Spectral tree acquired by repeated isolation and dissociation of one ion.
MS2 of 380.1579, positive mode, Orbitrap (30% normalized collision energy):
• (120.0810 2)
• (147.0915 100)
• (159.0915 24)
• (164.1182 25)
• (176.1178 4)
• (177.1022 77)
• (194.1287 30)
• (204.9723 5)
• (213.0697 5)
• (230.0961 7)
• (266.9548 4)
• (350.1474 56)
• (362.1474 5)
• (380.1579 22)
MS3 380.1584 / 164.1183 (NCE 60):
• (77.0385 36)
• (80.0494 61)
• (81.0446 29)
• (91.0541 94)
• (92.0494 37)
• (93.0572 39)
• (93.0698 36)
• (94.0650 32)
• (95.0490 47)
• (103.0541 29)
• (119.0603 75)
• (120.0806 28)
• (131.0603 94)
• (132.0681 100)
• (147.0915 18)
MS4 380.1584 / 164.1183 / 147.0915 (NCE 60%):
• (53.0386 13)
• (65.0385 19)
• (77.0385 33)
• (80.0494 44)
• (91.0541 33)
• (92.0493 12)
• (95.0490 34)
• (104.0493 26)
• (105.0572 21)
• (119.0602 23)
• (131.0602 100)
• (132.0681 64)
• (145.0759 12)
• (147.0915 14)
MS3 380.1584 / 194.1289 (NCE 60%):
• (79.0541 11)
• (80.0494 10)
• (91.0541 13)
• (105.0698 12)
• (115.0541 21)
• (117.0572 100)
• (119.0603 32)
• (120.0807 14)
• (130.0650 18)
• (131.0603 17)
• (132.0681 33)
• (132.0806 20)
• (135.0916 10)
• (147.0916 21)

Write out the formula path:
C19H21F3N3O2+, minus C10H7F3O2 gives C9H14N3+, minus H3N gives C9H11N2+
C19H21F3N3O2+, minus C9H5F3O gives C10H16N3O+
1. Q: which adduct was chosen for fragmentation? [M+H]+
2. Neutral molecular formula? C19H20F3N3O2
3. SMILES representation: O=C(Cc1ccc(C(F)(F)F)cc1)N1CCc2[nH]cnc2C12CCOCC2
